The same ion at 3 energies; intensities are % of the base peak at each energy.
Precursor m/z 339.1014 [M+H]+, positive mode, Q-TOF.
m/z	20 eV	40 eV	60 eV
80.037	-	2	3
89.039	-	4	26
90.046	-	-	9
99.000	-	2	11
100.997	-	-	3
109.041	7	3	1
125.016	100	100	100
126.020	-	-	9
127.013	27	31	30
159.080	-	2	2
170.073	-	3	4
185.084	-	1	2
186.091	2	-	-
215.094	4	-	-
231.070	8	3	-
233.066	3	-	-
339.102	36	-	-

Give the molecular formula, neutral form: C18H15ClN4O. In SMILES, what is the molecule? O=C(Nc1ccccc1NCc1ccc(Cl)cc1)c1ccnnc1.
